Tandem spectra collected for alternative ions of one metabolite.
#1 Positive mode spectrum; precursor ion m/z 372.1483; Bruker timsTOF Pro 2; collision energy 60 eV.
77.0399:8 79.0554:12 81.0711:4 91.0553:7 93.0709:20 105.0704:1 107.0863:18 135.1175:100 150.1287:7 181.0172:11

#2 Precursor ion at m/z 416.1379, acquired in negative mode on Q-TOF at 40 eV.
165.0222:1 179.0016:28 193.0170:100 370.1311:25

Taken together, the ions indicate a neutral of 371.1410 from 372.1483 as [M+H]+, 371.1397 from 416.1379 as [M+HCOO]-.
{"formula": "C20H22ClN3O2", "fragments": "from the [M+HCOO]- precursor, 370.1311 C20H21ClN3O2-, 193.0170 C9H6ClN2O-, 179.0016 C8H4ClN2O-", "smiles": "C12CC3CC(C1)CC(NC(=O)Cn1cnc4ccc(Cl)cc4c1=O)(C3)C2"}
